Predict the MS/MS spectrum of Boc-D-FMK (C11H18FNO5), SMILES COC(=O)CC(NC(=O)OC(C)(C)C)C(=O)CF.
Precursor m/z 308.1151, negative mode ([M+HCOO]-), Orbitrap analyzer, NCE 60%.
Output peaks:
41.9981 11
44.9978 100
64.0188 6
136.0035 17
